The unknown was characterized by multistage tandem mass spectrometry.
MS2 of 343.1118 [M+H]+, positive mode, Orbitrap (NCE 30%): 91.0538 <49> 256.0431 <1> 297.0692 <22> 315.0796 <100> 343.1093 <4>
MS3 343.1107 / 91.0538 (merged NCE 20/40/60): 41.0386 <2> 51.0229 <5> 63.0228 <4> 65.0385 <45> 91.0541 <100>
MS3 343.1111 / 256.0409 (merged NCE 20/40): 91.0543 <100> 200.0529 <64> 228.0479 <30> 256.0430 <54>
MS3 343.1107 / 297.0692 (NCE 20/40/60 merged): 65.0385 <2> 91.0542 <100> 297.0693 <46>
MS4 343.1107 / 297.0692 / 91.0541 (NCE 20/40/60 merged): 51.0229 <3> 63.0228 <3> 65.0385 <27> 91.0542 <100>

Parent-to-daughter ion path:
C18H19N2O3S+, minus C11H12N2O3S gives C7H7+
C18H19N2O3S+, minus C2H6O gives C16H13N2O2S+, minus C9H6N2O2S gives C7H7+
Determine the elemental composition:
C18H18N2O3S
Best-matching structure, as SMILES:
CCOC(=O)c1sc(C)c2c(=O)n(Cc3ccccc3)c(C)nc12
